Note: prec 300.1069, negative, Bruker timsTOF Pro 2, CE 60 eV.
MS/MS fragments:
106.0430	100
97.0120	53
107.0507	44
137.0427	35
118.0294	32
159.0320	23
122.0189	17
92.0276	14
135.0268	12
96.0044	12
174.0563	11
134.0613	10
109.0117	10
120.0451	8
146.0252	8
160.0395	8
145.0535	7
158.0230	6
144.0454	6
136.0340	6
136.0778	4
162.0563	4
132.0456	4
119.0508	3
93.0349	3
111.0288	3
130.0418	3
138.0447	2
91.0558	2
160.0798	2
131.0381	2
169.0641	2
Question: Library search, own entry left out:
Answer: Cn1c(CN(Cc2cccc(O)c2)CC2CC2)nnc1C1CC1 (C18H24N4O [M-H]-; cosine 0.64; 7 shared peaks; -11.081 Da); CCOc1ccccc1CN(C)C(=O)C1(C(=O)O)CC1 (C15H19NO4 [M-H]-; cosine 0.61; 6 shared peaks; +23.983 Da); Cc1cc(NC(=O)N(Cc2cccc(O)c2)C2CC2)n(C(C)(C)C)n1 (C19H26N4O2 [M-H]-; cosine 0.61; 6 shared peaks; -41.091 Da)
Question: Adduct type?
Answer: [M-H]-
Question: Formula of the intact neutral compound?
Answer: C17H19NO2S
Question: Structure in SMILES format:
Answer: Cc1ccc(C2CC2C(=O)N(C)Cc2cccc(O)c2)s1
Question: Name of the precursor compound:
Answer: N-[(3-hydroxyphenyl)methyl]-N-methyl-2-(5-methylthiophen-2-yl)cyclopropane-1-carboxamide
